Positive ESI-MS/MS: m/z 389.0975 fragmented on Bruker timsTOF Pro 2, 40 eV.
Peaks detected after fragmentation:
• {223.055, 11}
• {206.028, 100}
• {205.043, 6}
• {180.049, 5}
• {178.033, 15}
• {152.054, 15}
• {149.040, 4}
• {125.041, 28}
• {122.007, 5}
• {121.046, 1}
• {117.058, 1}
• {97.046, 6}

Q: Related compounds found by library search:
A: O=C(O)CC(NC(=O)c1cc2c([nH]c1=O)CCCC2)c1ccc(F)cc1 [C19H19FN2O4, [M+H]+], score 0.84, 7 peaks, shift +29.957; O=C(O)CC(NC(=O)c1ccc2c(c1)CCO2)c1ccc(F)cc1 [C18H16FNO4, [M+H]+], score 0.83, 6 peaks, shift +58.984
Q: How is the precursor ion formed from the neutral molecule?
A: [M+H]+
Q: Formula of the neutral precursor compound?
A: C19H17FN2O4S
Q: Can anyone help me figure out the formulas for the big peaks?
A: 205.043 C10H9N2OS+, 149.040 C9H6FO+, 97.046 C6H6F+
Q: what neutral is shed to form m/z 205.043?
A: C9H9FO3
Q: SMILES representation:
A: Fc1ccc(C(CC(=O)O)NC(=O)c2ccc3c(c2)NC(=O)C(C)S3)cc1
